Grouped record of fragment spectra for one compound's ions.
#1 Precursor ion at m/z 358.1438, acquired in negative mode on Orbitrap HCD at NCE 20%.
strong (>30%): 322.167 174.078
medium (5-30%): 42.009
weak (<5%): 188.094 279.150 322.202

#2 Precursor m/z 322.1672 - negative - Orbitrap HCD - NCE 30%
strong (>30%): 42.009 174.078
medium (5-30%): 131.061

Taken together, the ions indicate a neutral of 323.1744 from 358.1438 as [M+Cl]-; 323.1745 from 322.1672 as [M-H]-.
FORMULA	C18H21N5O
FRAGMENTS	from the [M+Cl]- precursor, 322.167 C18H20N5O-, 174.078 C8H8N5-
SMILES	Cc1ccc(-n2nnnc2NCC(O)c2cc(C)cc(C)c2)cc1
